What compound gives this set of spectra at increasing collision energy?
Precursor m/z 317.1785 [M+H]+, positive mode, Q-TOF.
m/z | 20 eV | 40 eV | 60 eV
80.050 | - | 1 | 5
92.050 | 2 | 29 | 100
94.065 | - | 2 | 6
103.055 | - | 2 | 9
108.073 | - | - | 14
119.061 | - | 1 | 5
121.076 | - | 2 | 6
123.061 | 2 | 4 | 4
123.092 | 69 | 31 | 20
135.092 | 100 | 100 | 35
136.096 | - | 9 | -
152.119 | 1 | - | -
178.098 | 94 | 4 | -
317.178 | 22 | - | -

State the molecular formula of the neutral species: C17H21FN4O. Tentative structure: CC(NC(=O)NCc1cccnc1N(C)C)c1ccc(F)cc1.
